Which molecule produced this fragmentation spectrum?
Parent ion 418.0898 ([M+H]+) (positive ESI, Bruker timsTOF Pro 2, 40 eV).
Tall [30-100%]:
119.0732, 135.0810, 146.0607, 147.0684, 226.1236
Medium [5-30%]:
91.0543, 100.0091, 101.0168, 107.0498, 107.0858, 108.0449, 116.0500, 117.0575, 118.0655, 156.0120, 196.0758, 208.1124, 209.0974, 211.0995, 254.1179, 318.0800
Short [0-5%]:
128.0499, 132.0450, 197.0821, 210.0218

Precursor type [M+H]+; M(neutral) = 418.0898 - 1.0073 = 417.0825 Da.
Exam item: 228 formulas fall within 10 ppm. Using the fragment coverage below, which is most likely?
C18H17FN5O2PS +0.2 ppm, 100%
C16H20FN3O5S2 -0.8 ppm, 100%
C14H14F3N7O3S -1.4 ppm, 100%
C17H13F2N7O2S +1.4 ppm, 100%
C19H19N3O4S2 +2.0 ppm, 100%
Parsimony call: C19H19N3O4S2 (+2.0 ppm, RDBE 12) beats C16H20FN3O5S2, which covers the fragments equally but needs more heteroatom kinds.
Sub-formulas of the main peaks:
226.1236 C15H16NO+, loss of C4H4N2O3S2
147.0684 C9H9NO+, loss of C10H11N2O3S2
146.0607 C9H8NO+, loss of C10H12N2O3S2
135.0810 C9H11O+, loss of C10H9N3O3S2
119.0732 C8H9N+, loss of C11H11N2O4S2
118.0655 C8H8N+, loss of C11H12N2O4S2
91.0543 C7H7+, loss of C12H13N3O4S2
Annotation: Cc1cccc(OC(C)C(=O)Nc2ccc(S(=O)(=O)Nc3nccs3)cc2)c1, C19H19N3O4S2
